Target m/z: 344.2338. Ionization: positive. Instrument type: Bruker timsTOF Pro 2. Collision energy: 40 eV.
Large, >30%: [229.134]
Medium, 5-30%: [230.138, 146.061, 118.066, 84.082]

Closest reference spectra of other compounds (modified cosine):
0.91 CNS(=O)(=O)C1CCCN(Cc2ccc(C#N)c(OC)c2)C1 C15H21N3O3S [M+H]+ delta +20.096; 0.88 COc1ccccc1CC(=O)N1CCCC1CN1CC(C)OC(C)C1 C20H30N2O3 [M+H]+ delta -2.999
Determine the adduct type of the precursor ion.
[M+H]+
Formula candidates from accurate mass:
C13H29N9S (-0.4 ppm), C11H31FN7O2P (+1.3 ppm), C20H29N3O2 (+1.6 ppm), C17H30FN3O3 (-1.7 ppm); 21 CHNOPSFCl formulas within 10 ppm
From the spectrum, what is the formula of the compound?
C20H29N3O2
For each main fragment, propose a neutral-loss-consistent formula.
229.134 C14H17N2O+, 146.061 C9H8NO+, 118.066 C8H8N+, 84.082 C5H10N+
What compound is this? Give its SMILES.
CC1CN(CC2CCCN2C(=O)C2CC2c2cccnc2)CC(C)O1
